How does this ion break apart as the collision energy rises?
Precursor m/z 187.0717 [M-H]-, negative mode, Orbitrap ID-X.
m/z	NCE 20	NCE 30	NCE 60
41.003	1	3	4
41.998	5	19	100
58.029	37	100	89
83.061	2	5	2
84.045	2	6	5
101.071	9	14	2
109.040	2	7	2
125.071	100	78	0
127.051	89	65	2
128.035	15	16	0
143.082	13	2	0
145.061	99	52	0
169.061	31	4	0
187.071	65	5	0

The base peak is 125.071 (C6H9N2O-) when the collision energy is low and 41.998 (CNO-) when it is high.
Formula	C7H12N2O4
Np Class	Amino acids and Peptides / Small peptides
Smiles	CC(=O)NC(CCC(N)=O)C(=O)O
Name	N-Acetyl-L-glutamine
